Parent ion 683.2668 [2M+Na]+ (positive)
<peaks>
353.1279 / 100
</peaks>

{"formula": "C18H19FN2O3", "instrument": "Bruker timsTOF Pro 2", "collision_energy": "60 eV", "ccs": "277.0"}
